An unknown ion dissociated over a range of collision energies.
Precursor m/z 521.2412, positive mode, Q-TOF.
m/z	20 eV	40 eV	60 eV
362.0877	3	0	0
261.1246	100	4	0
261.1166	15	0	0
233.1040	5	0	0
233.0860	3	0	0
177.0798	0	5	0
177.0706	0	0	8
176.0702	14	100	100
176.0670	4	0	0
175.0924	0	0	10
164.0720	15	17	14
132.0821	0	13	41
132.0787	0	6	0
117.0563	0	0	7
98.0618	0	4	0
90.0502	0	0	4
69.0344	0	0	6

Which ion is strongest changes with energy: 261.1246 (C14H17N2O3+) at the low end, 176.0702 (C10H10NO2+) at the high end.
Which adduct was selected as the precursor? [2M+H]+. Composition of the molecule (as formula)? C14H16N2O3. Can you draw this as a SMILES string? C1CN(c2ccc(CNC(=O)C3CC3)cc2)C(=O)O1.
